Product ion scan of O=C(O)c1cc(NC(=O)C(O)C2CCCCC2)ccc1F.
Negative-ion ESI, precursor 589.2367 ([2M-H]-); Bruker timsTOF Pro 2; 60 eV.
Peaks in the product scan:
110.0408 86
154.0309 8
230.1183 8
250.1249 100
294.1145 12
Collision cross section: 235.2
